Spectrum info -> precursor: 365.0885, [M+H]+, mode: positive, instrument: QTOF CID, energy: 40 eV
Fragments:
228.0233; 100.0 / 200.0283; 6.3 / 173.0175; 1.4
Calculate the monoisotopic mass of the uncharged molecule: 364.0806
Looking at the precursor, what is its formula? C16H15F2N4O2S+
Determine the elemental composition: C16H14F2N4O2S
How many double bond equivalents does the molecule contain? 11
Substructures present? amide; pyrrolidine; thiophene; pyrazole; pyrimidine
Output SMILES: O=C(c1cnn2c(-c3cccs3)ccnc12)N1CCC(OC(F)F)C1
